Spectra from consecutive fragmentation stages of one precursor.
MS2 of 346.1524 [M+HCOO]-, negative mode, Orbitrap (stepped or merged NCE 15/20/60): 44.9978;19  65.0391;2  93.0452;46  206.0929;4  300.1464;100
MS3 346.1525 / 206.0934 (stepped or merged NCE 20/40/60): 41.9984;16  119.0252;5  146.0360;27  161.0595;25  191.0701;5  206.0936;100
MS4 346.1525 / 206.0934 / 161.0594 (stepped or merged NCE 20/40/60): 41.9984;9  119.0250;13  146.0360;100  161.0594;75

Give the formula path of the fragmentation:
C16H20N5O4-, minus C6H8N2O2 gives C10H12N3O2-, minus C2H5O gives C8H7N3O-
Empirical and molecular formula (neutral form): C15H19N5O2. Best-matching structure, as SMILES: Cc1nnccc1C(=O)NCC1(c2cnn(C)c2)CCCO1.
